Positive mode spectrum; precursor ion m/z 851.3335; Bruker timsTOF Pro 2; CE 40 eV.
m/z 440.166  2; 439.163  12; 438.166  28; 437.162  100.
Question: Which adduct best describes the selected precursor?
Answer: [2M+Na]+
Question: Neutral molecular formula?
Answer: C21H26N4O3S
